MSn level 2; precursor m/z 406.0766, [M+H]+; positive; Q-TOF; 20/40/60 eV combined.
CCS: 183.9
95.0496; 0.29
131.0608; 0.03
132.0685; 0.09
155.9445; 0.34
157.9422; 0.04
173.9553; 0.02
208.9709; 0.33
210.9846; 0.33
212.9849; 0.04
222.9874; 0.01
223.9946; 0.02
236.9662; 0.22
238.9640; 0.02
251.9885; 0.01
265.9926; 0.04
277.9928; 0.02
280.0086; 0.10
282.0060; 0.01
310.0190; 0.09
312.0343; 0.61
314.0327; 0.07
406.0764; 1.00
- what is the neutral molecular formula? C18H20BrN3O3
- What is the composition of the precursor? C18H21BrN3O3+
- Fragment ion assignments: 312.0343 C12H15BrN3O2+, 310.0190 C12H13BrN3O2+, 280.0086 C11H11BrN3O+, 265.9926 C10H9BrN3O+, 236.9662 C9H6BrN2O+, 208.9709 C8H6BrN2+, 132.0685 C8H8N2+, 95.0496 C6H7O+
- Identify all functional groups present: amide; methoxy; pyridine; furan; imidazole; aryl bromide
- What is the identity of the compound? 6-bromo-N-(2-methoxyethyl)-2-methyl-N-[(5-methylfuran-2-yl)methyl]imidazo[1,2-a]pyridine-3-carboxamide
- Structure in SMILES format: COCCN(Cc1ccc(C)o1)C(=O)c1c(C)nc2ccc(Br)cn12
